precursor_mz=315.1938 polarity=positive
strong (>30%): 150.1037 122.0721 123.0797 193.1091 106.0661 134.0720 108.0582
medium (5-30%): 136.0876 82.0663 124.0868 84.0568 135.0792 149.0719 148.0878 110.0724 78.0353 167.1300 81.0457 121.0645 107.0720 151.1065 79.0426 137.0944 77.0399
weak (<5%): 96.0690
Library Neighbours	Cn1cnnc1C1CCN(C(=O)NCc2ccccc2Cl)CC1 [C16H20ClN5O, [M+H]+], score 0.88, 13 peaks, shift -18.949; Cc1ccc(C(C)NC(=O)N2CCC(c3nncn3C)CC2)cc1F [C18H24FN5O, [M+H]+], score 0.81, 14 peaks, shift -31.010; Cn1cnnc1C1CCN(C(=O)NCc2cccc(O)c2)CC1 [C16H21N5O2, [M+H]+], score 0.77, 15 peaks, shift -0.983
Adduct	[M+H]+
Formula	C16H22N6O
Groups	urea, pyridine, piperidine
Smiles	CC(NC(=O)N1CCC(c2nncn2C)CC1)c1cccnc1
Instrument	Bruker timsTOF Pro 2
Collision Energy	60 eV
Ccs	169.4
